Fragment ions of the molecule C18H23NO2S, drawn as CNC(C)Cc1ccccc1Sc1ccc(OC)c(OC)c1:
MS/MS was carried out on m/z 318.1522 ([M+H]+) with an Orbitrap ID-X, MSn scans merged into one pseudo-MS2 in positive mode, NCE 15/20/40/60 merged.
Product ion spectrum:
TALL [>30%] at m/z 287.110 149.042 138.067.
MEDIUM [5-30%] at m/z 134.018 95.049 318.152 123.044 105.070.
